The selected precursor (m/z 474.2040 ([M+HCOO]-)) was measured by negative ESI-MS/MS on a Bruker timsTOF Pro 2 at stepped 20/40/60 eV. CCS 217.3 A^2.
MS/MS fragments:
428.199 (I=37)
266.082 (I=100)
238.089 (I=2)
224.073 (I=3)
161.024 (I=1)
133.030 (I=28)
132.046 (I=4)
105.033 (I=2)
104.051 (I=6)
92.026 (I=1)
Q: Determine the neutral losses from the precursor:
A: CH2O2 (formic acid from the adduct) to 428.199
Q: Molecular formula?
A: C26H27N3O3
Q: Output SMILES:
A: O=C(NCc1ccccc1)c1cccc(OCC(=O)N2CCN(c3ccccc3)CC2)c1
